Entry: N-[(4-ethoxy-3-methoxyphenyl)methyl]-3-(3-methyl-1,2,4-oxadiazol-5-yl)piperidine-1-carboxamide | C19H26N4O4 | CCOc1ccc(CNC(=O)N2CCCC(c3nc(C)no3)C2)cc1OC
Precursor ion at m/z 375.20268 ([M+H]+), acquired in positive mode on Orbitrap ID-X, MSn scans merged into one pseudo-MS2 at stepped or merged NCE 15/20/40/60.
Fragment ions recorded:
strong (>30%): 94.04129 [C6H6O+] 122.03616 [C7H6O2+] 137.05962 [C8H9O2+] 165.09113 [C10H13O2+]
medium (5-30%): 65.03858 [C5H5+] 66.04638 [C5H6+]
weak (<5%): 51.02297 [C4H3+] 77.03856 [C6H5+]
